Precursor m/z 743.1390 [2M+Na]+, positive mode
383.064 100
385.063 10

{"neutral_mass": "360.0744", "formula": "C18H14F2N2O2S", "instrument": "Bruker timsTOF Pro 2", "collision_energy": "20 eV", "ccs": "249.0"}
